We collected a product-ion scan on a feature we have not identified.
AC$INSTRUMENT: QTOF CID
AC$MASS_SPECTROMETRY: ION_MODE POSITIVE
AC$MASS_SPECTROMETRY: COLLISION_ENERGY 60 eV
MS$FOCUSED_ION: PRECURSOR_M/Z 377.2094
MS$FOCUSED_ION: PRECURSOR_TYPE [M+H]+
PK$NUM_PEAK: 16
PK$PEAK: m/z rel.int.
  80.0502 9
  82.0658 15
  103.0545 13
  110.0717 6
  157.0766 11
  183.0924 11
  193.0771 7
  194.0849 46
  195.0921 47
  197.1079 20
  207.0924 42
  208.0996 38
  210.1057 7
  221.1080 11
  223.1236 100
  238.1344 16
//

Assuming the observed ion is [M+H]+, M is 377.2094 - 1.0073 = 376.2021 Da.
Filtering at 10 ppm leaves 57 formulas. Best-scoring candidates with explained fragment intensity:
C18H25FN6O2 -0.5 ppm, 79%
C19H29N4O2P -1.8 ppm, 79%
C21H24N6O +2.6 ppm, 92%
C18H28N6OS -6.4 ppm, 77%
Of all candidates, C21H24N6O explains the product ions best (+2.6 ppm, RDBE 13).
Diagnostic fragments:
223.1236 C15H15N2+, loss of C6H10N4O
208.0996 C14H12N2+, loss of C7H13N4O
207.0924 C14H11N2+, loss of C7H14N4O
195.0921 C13H11N2+, loss of C8H14N4O
194.0849 C13H10N2+, loss of C8H15N4O
The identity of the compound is O=C(CCCc1c[nH]nn1)N1CCC(c2nccc(-c3ccccc3)n2)CC1, formula C21H24N6O.
